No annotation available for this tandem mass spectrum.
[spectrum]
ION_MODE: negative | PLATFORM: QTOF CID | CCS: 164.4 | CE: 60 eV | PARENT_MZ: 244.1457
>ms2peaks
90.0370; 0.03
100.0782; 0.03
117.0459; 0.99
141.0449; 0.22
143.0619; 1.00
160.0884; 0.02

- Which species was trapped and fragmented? [M-H]-
- Formula: C14H19N3O
- Moieties: amide; benzene ring; imidazole
- Give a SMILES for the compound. C(CCC)C(=O)NC(C)c1nc2ccccc2[nH]1
